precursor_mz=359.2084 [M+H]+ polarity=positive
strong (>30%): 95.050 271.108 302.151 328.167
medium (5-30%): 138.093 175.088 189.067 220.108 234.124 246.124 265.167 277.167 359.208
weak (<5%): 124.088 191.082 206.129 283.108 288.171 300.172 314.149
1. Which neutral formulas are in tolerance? C13H32Cl2N6O (-1.0 ppm), C19H26N4O3 (+1.8 ppm), C16H30ClF3N2O (+3.5 ppm), C12H31N4O6P (+8.4 ppm); 45 CHNOPSFCl formulas within 10 ppm
2. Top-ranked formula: C19H26N4O3
3. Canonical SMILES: CCN(Cc1occc1C)C(=O)C1CCC(=O)N(C)C1c1ccnn1C
4. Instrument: Bruker timsTOF Pro 2
5. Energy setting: 20 eV
6. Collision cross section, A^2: 184.0
